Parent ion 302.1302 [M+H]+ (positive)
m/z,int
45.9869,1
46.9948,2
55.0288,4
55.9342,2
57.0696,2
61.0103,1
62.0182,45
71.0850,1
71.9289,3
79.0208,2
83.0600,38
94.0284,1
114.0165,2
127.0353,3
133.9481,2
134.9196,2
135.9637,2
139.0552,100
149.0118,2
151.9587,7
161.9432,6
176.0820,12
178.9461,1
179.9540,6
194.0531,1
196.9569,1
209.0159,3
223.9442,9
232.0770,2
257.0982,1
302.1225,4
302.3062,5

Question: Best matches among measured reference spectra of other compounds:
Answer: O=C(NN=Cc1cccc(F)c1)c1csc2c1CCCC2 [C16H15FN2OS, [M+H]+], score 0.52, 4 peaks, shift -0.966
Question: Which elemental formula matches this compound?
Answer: C16H16FN3O2
Question: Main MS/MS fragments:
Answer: 176.0820 C9H10N3O+; 139.0552 C8H8FO+; 55.0288 C2H3N2+
Question: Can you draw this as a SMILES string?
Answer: CCc1noc(-c2cccn2Cc2ccc(OC)c(F)c2)n1
Question: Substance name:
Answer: 3-ETHYL-5-{1-[(3-FLUORO-4-METHOXYPHENYL)METHYL]-1H-PYRROL-2-YL}-1,2,4-OXADIAZOLE
Question: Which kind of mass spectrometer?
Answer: Orbitrap ID-X
Question: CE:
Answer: NCE 30
